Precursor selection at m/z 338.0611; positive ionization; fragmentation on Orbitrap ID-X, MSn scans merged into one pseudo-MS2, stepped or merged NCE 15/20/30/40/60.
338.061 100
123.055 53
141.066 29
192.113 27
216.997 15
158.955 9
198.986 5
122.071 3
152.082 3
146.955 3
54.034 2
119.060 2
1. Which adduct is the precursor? [M+H]+
2. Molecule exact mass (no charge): 337.0538
3. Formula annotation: C13H16BrN5O
4. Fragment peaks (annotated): 198.986 C7H8BrN2+, 192.113 C10H14N3O+, 158.955 C4H4BrN2+, 152.082 C7H10N3O+, 123.055 C6H7N2O+, 122.071 C6H8N3+
5. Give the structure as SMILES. Cc1cc(C(=O)N2CC(Cn3cc(Br)cn3)C2)nn1C
